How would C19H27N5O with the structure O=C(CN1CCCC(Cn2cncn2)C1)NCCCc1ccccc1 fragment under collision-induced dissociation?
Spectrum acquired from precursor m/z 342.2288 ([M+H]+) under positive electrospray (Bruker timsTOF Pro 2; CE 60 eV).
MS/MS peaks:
67.054  0.17, 79.054  0.15, 81.070  0.18
82.065  0.14, 95.073  0.13, 110.097  1.00
136.087  0.69, 179.129  0.42
CCS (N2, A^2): 181.7
